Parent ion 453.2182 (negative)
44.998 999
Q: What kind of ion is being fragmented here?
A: [M+HCOO]-
Q: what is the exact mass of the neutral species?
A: 408.2195
Q: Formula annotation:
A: C20H32N4O3S
Q: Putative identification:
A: N-[2-(CYCLOHEX-1-EN-1-YL)ETHYL]-1-{[1-(PROPAN-2-YL)-1H-IMIDAZOL-4-YL]SULFONYL}PIPERIDINE-4-CARBOXAMIDE
Q: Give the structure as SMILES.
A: O=C(NCCC1=CCCCC1)C1CCN(S(=O)(=O)c2cn(C(C)C)cn2)CC1
Q: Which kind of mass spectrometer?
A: Orbitrap ID-X
Q: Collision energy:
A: NCE 20
